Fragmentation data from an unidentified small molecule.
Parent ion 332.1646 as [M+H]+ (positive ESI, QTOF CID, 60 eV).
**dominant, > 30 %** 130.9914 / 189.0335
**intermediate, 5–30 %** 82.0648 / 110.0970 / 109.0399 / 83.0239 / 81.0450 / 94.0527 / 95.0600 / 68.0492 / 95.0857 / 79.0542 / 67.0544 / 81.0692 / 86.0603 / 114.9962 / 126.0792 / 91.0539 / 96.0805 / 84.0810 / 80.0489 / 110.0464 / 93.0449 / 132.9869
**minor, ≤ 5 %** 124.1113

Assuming [M+H]+, subtracting the adduct gives 332.1646 - 1.0073 = 331.1573 Da for the neutral.
43 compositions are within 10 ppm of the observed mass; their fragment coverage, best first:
C14H25N3O4S +2.3 ppm, 92%
C12H19F2N7O2 +1.5 ppm, 71%
C15H18FN7O +4.9 ppm, 71%
C10H18F5N7 +8.9 ppm, 66%
Result: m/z 130.9914 explained (C3H3N2O2S+, C14H25N3O4S); not explained (C12H19F2N7O2).
Fragment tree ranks C14H25N3O4S first (+2.3 ppm, RDBE 4).
Which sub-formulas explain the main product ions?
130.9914 C3H3N2O2S+, loss of C11H23NO2
110.0970 C7H12N+, loss of C7H14N2O4S
109.0399 C5H5N2O+, loss of C9H21NO3S
95.0600 C5H7N2+, loss of C9H19NO4S
94.0527 C5H6N2+, loss of C9H20NO4S
82.0648 C5H8N+, loss of C9H18N2O4S
81.0450 C4H5N2+, loss of C10H21NO4S
Pieces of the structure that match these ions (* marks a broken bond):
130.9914 *n1cc(S(*)(=O)=O)cn1
109.0399 *OCCn1cc(*)cn1
95.0600 *CCn1cc(*)cn1
94.0527 *CCn1cc(*)cn1
Identified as COCCn1cc(S(=O)(=O)N2CCC(O)CC(C)(C)C2)cn1 (molecular formula C14H25N3O4S).
